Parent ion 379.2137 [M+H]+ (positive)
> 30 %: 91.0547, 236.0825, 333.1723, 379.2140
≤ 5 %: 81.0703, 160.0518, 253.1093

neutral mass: 378.2056
formula: C22H26N4O2
fragments: 333.1723 C20H21N4O+, 236.0825 C14H10N3O+, 91.0547 C7H7+
rdbe: 12
groups: amide; benzene ring; pyridine; pyrazole
smiles: CCOC1CC(CCNC(=O)c2cnc3c(cnn3Cc3ccccc3)c2)C1
instrument: Bruker timsTOF Pro 2
collision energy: stepped 20/40/60 eV
ccs: 204.9
